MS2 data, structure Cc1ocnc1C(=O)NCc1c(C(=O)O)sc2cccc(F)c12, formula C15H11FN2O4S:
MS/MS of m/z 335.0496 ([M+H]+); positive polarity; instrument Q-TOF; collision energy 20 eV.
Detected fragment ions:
• 110.0248,9
• 209.0075,100
• 211.0048,6
• 317.0398,8
• 335.0504,5
CCS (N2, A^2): 167.3
